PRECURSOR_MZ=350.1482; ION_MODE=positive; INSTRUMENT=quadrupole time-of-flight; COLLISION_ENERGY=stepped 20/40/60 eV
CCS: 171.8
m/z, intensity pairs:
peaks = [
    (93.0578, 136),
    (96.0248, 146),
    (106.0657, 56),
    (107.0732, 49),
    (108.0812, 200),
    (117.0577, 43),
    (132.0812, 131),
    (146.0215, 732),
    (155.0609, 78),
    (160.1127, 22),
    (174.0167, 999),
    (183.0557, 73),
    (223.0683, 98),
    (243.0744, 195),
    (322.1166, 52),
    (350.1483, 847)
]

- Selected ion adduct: [M+H]+
- What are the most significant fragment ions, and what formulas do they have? 174.0167 C7H3F3NO+, 146.0215 C6H3F3N+, 108.0812 C7H10N+
- What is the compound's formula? C18H18F3N3O
- Structure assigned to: N-methyl-N-phenyl-1-[2-(trifluoromethyl)pyridine-3-carbonyl]pyrrolidin-3-amine
- SMILES: CN(c1ccccc1)C1CCN(C(=O)c2cccnc2C(F)(F)F)C1
